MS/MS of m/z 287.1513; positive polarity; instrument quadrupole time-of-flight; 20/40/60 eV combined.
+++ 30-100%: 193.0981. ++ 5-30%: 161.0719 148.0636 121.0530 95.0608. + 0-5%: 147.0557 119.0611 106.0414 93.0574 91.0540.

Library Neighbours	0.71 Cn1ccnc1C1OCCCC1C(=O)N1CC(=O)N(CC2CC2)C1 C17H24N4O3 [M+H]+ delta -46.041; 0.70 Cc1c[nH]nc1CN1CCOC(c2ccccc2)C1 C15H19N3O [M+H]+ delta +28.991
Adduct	[M+H]+
Neutral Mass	286.1430
Formula	C15H18N4O2
Precursor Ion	C15H19N4O2+
Fragments	193.0981 C10H13N2O2+, 161.0719 C9H9N2O+, 148.0636 C8H8N2O+, 95.0608 C5H7N2+
Smiles	COCCc1ccc2oc(NCc3c[nH]nc3C)nc2c1
